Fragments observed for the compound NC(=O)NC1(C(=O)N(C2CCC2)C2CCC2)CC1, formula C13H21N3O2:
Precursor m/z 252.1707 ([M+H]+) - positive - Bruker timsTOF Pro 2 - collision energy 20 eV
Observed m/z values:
strong (>30%): 155.119 [C8H15N2O+] 127.051 [C5H7N2O2+] 126.129 [C8H16N+]
medium (5-30%): 252.171 [C13H22N3O2+] 209.165 [C12H21N2O+] 181.098 [C9H13N2O2+] 137.108 [C8H13N2+] 99.056 [C4H7N2O+]
